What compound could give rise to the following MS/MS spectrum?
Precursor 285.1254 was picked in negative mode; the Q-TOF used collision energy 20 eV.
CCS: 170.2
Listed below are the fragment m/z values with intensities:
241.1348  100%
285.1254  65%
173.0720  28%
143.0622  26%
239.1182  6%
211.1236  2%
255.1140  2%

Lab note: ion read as [M-H]-, so M = 285.1254 + 1.0073 = 286.1327 Da.
30 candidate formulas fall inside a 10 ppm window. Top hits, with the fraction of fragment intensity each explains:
C14H23O4P -2.5 ppm, 100%
C16H18N2O3 +3.3 ppm, 100%
C8H22N4O5S +5.5 ppm, 100%
C12H22F3O2P +6.0 ppm, 100%
C10H19N6O2P +6.9 ppm, 100%
Although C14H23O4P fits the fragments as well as C16H18N2O3 does, the formula is C16H18N2O3 (+3.3 ppm, RDBE 9).
Sub-formulas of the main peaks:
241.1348 C15H17N2O-, loss of carbon dioxide (CO2)
239.1182 C15H15N2O-, loss of formic acid (or H2O + CO) (CH2O2)
173.0720 C10H9N2O-, loss of C6H8O2
143.0622 C9H7N2-, loss of C7H10O3
Proposed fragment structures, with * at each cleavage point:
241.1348 *C1(C)CCN(c2nc3ccccc3cc2CO)C1
239.1182 *C1(C)CCN(c2nc3ccccc3cc2CO)C1
173.0720 *N(*)c1nc2ccccc2cc1CO
Output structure CC1(C(=O)O)CCN(c2nc3ccccc3cc2CO)C1, formula C16H18N2O3.
